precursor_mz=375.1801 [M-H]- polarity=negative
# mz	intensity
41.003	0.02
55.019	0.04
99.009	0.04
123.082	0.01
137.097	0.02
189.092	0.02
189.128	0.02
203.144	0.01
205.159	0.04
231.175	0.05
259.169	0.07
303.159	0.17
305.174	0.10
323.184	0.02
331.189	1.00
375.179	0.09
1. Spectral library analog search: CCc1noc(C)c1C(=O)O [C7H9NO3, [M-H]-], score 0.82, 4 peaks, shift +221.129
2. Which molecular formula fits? C21H28O6
3. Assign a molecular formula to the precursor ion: C21H27O6-
4. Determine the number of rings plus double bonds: 8
5. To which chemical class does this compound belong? Organoheterocyclic compounds / Naphthopyrans
6. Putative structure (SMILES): CC12CCC3C(C)(C)C(O)CCC3(C)C1Cc1c(oc(C(=O)O)cc1=O)O2
7. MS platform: Orbitrap ID-X
8. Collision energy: NCE 20/30/60 merged
